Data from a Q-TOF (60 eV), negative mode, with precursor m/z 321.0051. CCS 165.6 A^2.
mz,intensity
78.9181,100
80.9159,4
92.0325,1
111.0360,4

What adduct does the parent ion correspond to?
[M-H]-
Q: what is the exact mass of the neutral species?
322.0117
Which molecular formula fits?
C14H12BrFN2O
Annotated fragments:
111.0360 C5H4FN2-, 78.9181 Br-
What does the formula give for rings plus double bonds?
9
Propose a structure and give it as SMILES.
Cc1cc(Br)ccc1CC(=O)Nc1ccncc1F
